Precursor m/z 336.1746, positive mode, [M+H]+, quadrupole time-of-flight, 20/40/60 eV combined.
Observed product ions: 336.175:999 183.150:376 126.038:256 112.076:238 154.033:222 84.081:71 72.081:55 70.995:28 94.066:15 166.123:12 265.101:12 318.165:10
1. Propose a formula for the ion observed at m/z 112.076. C6H10NO+
2. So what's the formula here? C17H25N3O2S
3. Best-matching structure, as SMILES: CCc1nc(CC(=O)N2CCC(C(=O)N3CCCC3)CC2)cs1
4. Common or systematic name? 2-(2-ethyl-1,3-thiazol-4-yl)-1-[4-(pyrrolidine-1-carbonyl)piperidin-1-yl]ethan-1-one
